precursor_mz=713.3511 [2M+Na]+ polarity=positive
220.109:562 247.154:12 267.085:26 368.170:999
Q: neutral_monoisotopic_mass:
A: 345.1801
Q: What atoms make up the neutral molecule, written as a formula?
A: C17H23N5O3
Q: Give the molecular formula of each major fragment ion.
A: 368.170 C17H23N5NaO3+; 220.109 C11H14N3O2+
Q: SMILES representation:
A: CC(C)(C)c1nc(CN2CCN(C(=O)c3cccnc3O)CC2)no1
Q: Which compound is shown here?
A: 3-{4-[(5-tert-butyl-1,2,4-oxadiazol-3-yl)methyl]piperazine-1-carbonyl}pyridin-2-ol
Q: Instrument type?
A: Bruker timsTOF Pro 2
Q: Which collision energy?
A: 40 eV
Q: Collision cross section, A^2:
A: 262.9
